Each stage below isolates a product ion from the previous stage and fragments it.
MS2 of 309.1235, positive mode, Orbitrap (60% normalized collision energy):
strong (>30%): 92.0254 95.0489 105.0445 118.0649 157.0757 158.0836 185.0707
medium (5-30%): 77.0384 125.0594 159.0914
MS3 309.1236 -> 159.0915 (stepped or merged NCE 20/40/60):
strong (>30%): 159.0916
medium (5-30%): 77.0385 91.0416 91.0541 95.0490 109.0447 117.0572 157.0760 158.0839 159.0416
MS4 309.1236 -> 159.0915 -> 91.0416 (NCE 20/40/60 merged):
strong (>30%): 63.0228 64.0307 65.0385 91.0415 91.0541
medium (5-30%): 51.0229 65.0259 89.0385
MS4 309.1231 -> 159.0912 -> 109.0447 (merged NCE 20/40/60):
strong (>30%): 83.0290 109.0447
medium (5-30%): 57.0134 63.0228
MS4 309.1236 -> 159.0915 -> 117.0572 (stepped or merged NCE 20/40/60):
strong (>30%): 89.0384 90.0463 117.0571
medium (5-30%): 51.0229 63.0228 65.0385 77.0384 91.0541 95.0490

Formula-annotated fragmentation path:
C18H17N2O3+ -(C8H6O3)-> C10H11N2+ -(C2H4N)-> C8H7N+
{"adduct": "[M+H]+", "formula": "C18H16N2O3", "smiles": "COc1ccc(OC(=O)c2cnn(-c3ccccc3)c2C)cc1"}
